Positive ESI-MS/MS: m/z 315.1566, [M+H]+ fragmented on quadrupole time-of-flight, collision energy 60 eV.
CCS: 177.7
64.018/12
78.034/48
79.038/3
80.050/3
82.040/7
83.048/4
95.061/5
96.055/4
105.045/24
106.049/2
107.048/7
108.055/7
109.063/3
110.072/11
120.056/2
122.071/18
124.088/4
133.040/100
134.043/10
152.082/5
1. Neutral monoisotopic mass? 314.1491
2. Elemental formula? C15H18N6O2
3. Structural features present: amide, nitrile
4. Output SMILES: CN(CC1OCCC1c1ncn[nH]1)C(=O)c1ccc(C#N)n1C
